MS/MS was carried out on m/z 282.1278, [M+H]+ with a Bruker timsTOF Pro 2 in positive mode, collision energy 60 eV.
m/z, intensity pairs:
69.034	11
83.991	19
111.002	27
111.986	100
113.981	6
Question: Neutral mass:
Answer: 281.1198
Question: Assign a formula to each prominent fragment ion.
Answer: 111.986 C4H2NOS+, 111.002 C4H3N2S+, 83.991 C3H2NS+
Question: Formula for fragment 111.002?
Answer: C4H3N2S+
Question: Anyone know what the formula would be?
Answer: C13H19N3O2S
Question: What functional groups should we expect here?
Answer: amide; thiazole
Question: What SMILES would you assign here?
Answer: CC(C)C(CNC(=O)C1CC1)NC(=O)c1cscn1
